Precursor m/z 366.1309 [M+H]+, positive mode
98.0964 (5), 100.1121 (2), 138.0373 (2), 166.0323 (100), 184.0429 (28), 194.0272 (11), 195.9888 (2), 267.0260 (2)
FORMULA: C17H23N3O2S2
SMILES: Cc1sc2nc(SCC(=O)N3CCCCCC3)n(C)c(=O)c2c1C
INSTRUMENT: Orbitrap ID-X
COLLISION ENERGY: NCE 60%
